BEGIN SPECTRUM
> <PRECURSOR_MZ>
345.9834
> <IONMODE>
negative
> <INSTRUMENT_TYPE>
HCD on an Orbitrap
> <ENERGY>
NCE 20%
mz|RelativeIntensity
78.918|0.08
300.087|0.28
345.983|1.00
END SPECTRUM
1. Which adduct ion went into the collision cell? [M-H]-
2. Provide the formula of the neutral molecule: C14H10BrN3O3
3. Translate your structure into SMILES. O=C(NN=Cc1ccc2c(c1)OCO2)c1cncc(Br)c1
